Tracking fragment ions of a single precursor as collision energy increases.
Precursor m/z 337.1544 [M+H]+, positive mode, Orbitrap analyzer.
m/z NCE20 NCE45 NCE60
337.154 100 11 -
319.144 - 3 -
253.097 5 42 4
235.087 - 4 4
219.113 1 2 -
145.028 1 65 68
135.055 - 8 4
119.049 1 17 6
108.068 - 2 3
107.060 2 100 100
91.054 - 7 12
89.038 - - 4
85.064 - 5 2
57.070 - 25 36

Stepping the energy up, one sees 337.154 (C20H21N2O3+) lose its lead to 107.060 (C6H7N2+).
Best-fit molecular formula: C20H20N2O3. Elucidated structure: CC(C)CC(=O)Nc1ccc(NC(=O)c2cc3ccccc3o2)cc1. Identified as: N-{4-[(3-methylbutanoyl)amino]phenyl}-1-benzofuran-2-carboxamide.
